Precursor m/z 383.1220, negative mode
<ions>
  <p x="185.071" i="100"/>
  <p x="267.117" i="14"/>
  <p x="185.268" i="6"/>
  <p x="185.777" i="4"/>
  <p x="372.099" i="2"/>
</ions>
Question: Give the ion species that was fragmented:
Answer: [M+HCOO]-
Question: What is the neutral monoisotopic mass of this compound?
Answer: 338.1242
Question: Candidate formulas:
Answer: C17H17F3N2O2 (-1.2 ppm), C12H23FN4O2S2 (-2.5 ppm), C15H19FN4O2S (+7.5 ppm); 69 CHNOPSFCl formulas within 10 ppm
Question: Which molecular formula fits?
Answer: C17H17F3N2O2
Question: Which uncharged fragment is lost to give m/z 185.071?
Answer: C7H9F3O3
Question: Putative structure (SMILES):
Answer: c1cc2nc(C)ccc2cc1C(=O)N1CCC(O)(C(F)(F)F)CC1
Question: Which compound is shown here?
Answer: 1-(2-methylquinoline-6-carbonyl)-4-(trifluoromethyl)piperidin-4-ol
Question: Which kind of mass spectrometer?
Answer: Bruker timsTOF Pro 2
Question: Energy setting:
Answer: 20 eV
Question: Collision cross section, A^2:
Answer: 185.8
